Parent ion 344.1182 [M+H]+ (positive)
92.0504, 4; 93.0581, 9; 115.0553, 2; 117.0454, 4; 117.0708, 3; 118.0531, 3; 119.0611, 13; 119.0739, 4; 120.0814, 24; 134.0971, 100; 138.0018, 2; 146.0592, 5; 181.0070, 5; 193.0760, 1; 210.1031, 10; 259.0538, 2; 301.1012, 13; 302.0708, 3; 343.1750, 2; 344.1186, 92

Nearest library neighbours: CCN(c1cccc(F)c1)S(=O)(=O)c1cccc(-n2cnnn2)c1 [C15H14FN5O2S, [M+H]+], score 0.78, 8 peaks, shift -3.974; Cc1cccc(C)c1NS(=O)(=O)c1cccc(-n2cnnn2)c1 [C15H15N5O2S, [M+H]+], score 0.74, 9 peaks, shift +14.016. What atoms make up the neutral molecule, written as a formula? C16H17N5O2S. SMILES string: CC(C)N(c1ccccc1)S(=O)(=O)c1cccc(-n2cnnn2)c1. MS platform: Bruker timsTOF Pro 2. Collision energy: 20 eV. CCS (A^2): 183.8.
